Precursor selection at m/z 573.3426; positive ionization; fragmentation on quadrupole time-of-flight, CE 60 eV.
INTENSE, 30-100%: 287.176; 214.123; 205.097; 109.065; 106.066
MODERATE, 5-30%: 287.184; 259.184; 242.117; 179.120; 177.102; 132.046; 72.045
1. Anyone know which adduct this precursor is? [2M+H]+
2. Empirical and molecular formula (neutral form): C17H22N2O2
3. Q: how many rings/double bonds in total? 8
4. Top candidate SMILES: CN(C)C(=O)Cc1ccc(NC(=O)C2C3CCCC32)cc1
